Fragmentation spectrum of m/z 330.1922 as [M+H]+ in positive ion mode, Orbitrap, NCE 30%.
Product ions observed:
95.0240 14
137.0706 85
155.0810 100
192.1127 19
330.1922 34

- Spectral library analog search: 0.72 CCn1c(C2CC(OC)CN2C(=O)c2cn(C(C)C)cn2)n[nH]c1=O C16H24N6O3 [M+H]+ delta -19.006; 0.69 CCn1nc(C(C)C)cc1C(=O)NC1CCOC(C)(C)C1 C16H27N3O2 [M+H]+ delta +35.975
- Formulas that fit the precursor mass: C13H28FNO7 (-0.2 ppm), C17H23N5O2 (-0.8 ppm), C12H24ClN9 (+1.8 ppm), C16H27NO6 (+3.3 ppm); 13 CHNOPSFCl formulas within 5 ppm
- Deduce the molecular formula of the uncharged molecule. C17H23N5O2
- Annotation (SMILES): CC(C)n1ccc(C(=O)N(C)c2ccc(N3CCOCC3)nc2)n1
